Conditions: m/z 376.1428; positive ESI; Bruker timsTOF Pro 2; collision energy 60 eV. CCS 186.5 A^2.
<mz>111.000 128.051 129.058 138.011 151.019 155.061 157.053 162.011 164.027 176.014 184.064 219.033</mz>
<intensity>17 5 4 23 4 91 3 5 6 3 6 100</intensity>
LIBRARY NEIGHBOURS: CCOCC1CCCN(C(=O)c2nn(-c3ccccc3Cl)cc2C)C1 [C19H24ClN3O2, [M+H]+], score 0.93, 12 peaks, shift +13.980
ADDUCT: [M+H]+
NEUTRAL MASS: 375.1350
CANDIDATE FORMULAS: C13H25F3N3O2PS (-0.5 ppm), C19H22ClN3O3 (+1.5 ppm), C15H20F3N5OS (+3.9 ppm), C13H24ClF2N3O5 (-4.6 ppm), C11H27FN5O2PS2 (+7.3 ppm); 99 CHNOPSFCl formulas within 10 ppm
FORMULA: C19H22ClN3O3
FRAGMENTS: 219.033 C11H8ClN2O+; 162.011 C9H5ClN+; 155.061 C10H7N2+; 111.000 C6H4Cl+
SMILES: Cc1cn(-c2ccccc2Cl)nc1C(=O)N1CCCC(CCC(=O)O)C1
